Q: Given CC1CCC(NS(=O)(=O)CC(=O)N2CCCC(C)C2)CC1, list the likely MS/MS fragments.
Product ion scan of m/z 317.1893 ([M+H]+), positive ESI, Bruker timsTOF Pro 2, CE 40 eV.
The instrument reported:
- dominant (> 30 %): 98.097 / 112.113 / 126.092 / 162.059 / 204.069
- intermediate (5–30 %): 83.086 / 97.102 / 140.108
